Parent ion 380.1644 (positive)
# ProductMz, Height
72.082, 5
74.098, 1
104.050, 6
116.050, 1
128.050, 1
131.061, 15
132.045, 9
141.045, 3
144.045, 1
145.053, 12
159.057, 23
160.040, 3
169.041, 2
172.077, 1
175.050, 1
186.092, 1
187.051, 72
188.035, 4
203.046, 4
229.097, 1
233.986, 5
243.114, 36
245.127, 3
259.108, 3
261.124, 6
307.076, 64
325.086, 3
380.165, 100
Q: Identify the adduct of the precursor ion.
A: [M+H]+
Q: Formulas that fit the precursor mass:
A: C18H25N3O4S (+1.4 ppm), C15H26FN3O5S (-1.6 ppm), C13H20F3N7O3 (-2.2 ppm), C13H23ClF5N5 (+2.4 ppm), C14H27ClN5O3P (+8.2 ppm); 86 CHNOPSFCl formulas within 10 ppm
Q: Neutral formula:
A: C18H25N3O4S
Q: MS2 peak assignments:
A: 307.076 C14H15N2O4S+; 243.114 C14H15N2O2+; 187.051 C10H7N2O2+; 159.057 C9H7N2O+; 145.053 C9H7NO+
Q: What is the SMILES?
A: CCN(CC)S(=O)(=O)c1ccc2nc(O)cc(C(=O)NCC(C)C)c2c1
Q: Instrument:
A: Bruker timsTOF Pro 2
Q: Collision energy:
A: stepped 20/40/60 eV
Q: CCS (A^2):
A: 193.8
